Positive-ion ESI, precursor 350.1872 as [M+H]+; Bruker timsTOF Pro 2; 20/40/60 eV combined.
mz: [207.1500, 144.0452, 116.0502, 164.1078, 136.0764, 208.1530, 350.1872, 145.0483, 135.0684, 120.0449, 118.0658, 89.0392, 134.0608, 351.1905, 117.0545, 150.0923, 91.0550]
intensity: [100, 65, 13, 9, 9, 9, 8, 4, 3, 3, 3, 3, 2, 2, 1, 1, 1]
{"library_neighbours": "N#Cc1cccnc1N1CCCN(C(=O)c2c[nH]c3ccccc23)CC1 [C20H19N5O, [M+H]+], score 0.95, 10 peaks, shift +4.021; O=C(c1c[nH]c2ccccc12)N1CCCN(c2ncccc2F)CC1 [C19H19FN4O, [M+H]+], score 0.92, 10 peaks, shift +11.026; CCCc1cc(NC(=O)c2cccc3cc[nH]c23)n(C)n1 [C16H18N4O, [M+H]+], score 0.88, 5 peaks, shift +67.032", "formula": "C21H23N3O2", "groups": "amide, aniline nitrogen, benzene ring, indole, piperazine", "smiles": "CCOc1ccccc1N1CCN(C(=O)c2c[nH]c3ccccc23)CC1"}
